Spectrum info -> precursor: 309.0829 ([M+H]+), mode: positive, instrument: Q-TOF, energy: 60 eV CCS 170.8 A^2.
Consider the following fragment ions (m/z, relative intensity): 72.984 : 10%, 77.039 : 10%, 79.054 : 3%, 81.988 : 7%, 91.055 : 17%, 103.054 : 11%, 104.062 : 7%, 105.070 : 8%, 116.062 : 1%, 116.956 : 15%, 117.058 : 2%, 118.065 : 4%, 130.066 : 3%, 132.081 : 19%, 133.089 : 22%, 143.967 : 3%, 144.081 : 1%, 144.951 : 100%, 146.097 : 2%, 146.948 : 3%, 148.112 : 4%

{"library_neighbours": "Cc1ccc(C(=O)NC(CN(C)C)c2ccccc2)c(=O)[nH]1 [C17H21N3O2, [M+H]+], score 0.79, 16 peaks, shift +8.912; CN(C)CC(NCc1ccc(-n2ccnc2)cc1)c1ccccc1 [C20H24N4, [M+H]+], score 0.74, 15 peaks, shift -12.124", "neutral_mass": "308.0750", "formula": "C15H17ClN2OS", "smiles": "CN(C)CC(NC(=O)c1sccc1Cl)c1ccccc1"}
